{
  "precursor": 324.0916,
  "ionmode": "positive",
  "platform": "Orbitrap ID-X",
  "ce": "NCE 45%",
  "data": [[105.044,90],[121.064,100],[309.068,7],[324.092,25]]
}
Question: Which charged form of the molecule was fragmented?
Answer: [M+H]+
Question: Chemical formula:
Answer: C16H13N5OS
Question: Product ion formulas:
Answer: 309.068 C15H11N5OS+, 121.064 C8H9O+
Question: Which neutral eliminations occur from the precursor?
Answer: CH3 (a methyl radical) to 309.068
Question: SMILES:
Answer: COc1ccc(Cc2nn3c(-c4cccnc4)nnc3s2)cc1
